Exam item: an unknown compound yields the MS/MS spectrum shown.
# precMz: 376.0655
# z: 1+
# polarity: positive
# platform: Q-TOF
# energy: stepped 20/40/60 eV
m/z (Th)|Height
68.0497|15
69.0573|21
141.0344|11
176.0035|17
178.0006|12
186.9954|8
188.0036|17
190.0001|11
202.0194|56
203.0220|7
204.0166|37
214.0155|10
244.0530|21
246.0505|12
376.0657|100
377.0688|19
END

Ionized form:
[M+H]+
Formula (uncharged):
C15H19Cl2N3O2S
Structural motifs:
aniline nitrogen; nitrile; sulfonamide; benzene ring; aryl chloride
Which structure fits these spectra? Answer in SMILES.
N#CCCCS(=O)(=O)N1CCCN(c2ccc(Cl)c(Cl)c2)CC1
Substance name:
4-{[4-(3,4-dichlorophenyl)-1,4-diazepan-1-yl]sulfonyl}butanenitrile
